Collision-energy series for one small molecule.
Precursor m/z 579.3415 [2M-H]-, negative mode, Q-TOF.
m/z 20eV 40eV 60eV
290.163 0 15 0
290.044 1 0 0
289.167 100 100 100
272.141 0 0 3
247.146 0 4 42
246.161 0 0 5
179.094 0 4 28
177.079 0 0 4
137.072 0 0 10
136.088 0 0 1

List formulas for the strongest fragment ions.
289.167 C15H21N4O2-, 179.094 C8H11N4O-, 137.072 C7H9N2O-
Which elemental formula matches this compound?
C15H22N4O2
Which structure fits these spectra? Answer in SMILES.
C=C(C)CC(C)C(=O)N1CCC(c2cc(O)nc(N)n2)C1
